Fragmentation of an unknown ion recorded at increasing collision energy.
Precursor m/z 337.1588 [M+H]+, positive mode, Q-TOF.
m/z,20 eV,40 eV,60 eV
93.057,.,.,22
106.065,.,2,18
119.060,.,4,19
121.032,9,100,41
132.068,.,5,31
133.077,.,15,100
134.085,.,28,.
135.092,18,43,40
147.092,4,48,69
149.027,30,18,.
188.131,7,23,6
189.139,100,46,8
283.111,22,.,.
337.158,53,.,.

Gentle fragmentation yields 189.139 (C12H17N2+) as the main ion, while stronger fragmentation makes 133.077 (C8H9N2+) the main ion.
Fragments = 283.111 C13H19N2O3S+, 189.139 C12H17N2+, 188.131 C12H16N2+, 149.027 C5H9O3S+, 147.092 C9H11N2+, 135.092 C8H11N2+, 134.085 C8H10N2+, 133.077 C8H9N2+
Formula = C17H24N2O3S
Smiles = CS(=O)(=O)CCCC(=O)N1CCN(CC2CC2)c2ccccc21
